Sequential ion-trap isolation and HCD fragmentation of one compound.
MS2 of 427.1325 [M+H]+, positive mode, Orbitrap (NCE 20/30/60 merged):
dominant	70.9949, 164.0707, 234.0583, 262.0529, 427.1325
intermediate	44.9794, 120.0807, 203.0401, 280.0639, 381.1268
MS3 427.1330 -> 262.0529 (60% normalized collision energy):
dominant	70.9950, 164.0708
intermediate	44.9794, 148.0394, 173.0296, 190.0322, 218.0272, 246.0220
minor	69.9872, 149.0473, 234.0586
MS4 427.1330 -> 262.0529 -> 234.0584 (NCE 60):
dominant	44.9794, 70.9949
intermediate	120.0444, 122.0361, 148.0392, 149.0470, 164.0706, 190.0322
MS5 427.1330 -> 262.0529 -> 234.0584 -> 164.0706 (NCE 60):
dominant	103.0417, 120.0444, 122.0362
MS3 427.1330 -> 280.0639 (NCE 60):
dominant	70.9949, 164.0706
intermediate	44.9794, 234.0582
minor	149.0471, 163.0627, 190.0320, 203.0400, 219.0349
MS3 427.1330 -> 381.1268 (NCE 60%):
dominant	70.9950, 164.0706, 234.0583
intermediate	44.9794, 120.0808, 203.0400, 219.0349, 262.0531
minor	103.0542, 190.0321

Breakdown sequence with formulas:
C22H23N2O5S+ -(C9H11NO2)-> C13H12NO3S+ -(CO)-> C12H12NO2S+ -(C3H2S)-> C9H10NO2+
C22H23N2O5S+ -(CH2O2)-> C21H21N2O3S+
1. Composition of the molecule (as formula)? C22H22N2O5S
2. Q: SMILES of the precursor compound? COc1ccc(-c2nc(CC(=O)NC(Cc3ccccc3)C(=O)O)cs2)cc1OC
